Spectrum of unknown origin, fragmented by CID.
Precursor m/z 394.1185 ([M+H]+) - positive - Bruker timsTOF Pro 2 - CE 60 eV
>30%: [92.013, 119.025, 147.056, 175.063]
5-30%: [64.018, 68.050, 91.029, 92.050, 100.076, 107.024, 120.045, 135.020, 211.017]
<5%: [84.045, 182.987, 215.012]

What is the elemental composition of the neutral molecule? C16H19N5O5S. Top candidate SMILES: CCc1noc2ncc(S(=O)(=O)N3CC(OC)CC3c3nc(C)no3)cc12.
